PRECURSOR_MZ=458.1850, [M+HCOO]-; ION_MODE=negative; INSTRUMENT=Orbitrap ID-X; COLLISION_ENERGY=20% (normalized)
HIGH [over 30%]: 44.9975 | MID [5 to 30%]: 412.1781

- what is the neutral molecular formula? C23H28ClN3O2
- Please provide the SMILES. CN(CCCNC(=O)C1CCCN(C(=O)c2cccc(Cl)c2)C1)c1ccccc1
- Best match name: 1-(3-chlorobenzoyl)-N-{3-[methyl(phenyl)amino]propyl}piperidine-3-carboxamide
